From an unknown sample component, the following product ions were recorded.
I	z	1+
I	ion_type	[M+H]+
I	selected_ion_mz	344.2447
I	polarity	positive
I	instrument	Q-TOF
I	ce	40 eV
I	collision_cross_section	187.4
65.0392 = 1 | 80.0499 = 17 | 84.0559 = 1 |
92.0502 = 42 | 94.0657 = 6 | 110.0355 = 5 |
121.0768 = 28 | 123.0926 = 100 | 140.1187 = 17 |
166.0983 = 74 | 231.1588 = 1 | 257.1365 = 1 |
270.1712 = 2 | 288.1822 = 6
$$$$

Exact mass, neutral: 343.2372. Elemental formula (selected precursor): C19H30N5O+. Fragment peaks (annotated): 166.0983 C8H12N3O+, 123.0926 C7H11N2+, 121.0768 C7H9N2+, 92.0502 C6H6N+, 80.0499 C5H6N+. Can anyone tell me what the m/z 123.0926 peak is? C7H11N2+. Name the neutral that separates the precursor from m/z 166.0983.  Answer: C11H18N2. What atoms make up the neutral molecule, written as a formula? C19H29N5O. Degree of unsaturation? 8. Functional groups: urea; pyridine; pyrazole. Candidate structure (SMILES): CN(Cc1ccncc1)C(=O)Nc1cc(C(C)(C)C)nn1C(C)(C)C.
